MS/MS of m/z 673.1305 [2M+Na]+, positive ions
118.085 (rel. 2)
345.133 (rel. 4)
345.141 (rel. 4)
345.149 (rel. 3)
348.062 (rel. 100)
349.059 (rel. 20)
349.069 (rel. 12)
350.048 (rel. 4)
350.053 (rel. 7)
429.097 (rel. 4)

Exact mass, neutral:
325.0719
What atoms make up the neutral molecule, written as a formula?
C14H16FN3OS2
Which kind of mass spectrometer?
Bruker timsTOF Pro 2
Collision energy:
stepped 20/40/60 eV
